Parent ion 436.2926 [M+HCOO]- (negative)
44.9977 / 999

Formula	C21H37N5O2
Smiles	CCC1(CC)CCC(NC(=O)NCC2OCCN(C)C2c2cnn(C)c2)CC1
Name	rac-3-(4,4-diethylcyclohexyl)-1-{[(2R,3R)-4-methyl-3-(1-methyl-1H-pyrazol-4-yl)morpholin-2-yl]methyl}urea
Instrument	Orbitrap ID-X
Collision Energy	NCE 20%
